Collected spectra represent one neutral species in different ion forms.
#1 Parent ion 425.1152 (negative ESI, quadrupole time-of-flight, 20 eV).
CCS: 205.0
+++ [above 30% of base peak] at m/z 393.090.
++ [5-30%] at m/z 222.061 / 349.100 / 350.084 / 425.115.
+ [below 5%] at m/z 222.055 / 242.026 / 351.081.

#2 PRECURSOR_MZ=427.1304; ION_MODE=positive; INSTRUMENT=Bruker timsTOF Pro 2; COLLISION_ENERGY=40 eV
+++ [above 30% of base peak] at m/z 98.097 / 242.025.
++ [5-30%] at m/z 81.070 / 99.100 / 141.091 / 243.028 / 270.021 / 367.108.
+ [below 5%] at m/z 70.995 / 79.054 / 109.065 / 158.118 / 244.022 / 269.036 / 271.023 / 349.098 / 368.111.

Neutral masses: 426.1225 from 425.1152 as [M-H]-; 426.1231 from 427.1304 as [M+H]+.
1. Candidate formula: C20H21F3N2O3S
2. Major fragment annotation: from the [M-H]- precursor, 393.090 C19H16F3N2O2S-, 350.084 C18H15F3NOS-
3. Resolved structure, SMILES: C1CCCC(NC(=O)Cc2csc(-c3ccc(C(F)(F)F)cc3)n2)(C(=O)OC)C1
4. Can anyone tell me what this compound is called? methyl 1-(2-{2-[4-(trifluoromethyl)phenyl]-1,3-thiazol-4-yl}acetamido)cyclohexane-1-carboxylate
